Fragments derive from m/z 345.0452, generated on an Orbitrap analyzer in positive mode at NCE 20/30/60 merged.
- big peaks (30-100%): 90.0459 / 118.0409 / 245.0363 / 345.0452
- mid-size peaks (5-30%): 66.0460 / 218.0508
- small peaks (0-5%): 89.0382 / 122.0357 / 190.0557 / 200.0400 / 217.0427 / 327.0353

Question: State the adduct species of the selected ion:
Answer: [M+H]+
Question: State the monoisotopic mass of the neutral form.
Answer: 344.0386
Question: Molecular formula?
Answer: C17H13ClN2O2S
Question: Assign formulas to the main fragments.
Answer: 245.0363 C14H10ClO2+; 218.0508 C11H10N2OS+; 90.0459 C7H6+
Question: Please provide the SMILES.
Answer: O=C(Nc1nccs1)c1ccc(COc2ccc(Cl)cc2)cc1
Question: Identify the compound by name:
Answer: 4-[(4-chlorophenoxy)methyl]-N-(1,3-thiazol-2-yl)benzamide
